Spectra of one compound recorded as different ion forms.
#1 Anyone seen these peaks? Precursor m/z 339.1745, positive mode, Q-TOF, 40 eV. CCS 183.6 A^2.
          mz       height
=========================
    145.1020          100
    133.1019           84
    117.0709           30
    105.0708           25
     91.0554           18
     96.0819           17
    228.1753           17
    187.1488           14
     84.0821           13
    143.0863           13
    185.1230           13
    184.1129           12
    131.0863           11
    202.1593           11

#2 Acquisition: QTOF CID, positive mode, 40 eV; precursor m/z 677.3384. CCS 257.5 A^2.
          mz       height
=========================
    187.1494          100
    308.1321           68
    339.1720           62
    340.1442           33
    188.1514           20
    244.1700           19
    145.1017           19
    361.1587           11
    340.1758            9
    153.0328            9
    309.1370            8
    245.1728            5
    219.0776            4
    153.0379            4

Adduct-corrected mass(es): 338.1672 from 339.1745 as [M+H]+, 338.1656 from 677.3384 as [2M+H]+.
What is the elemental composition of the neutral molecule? C17H26N2O3S. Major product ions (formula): from the [2M+H]+ precursor, 308.1321 C16H22NO3S+; 244.1700 C16H22NO+; 187.1494 C14H19+; 153.0328 C3H9N2O3S+; 145.1017 C11H13+. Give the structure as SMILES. CNS(=O)(=O)CC(=O)N1CCCCC1c1ccc(C(C)C)cc1.
